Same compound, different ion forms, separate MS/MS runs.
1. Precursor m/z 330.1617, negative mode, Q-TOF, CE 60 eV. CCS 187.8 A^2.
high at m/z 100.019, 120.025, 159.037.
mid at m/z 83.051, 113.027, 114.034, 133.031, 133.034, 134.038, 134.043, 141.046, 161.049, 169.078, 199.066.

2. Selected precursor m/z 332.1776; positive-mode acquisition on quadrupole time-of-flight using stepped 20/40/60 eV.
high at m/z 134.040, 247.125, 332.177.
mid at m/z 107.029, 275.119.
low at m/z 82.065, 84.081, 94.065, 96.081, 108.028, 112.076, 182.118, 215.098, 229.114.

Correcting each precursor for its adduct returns 331.1690 from 330.1617 as [M-H]-, 331.1703 from 332.1776 as [M+H]+.
{"formula": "C18H22FN3O2", "fragments": "from the [M+H]+ precursor, 275.119 C15H16FN2O2+; 247.125 C14H16FN2O+; 134.040 C8H5FN+; 112.076 C6H10NO+; 107.029 C7H4F+", "smiles": "N#Cc1cc(CN2CCC(C(O)C(=O)NC3CC3)CC2)ccc1F"}
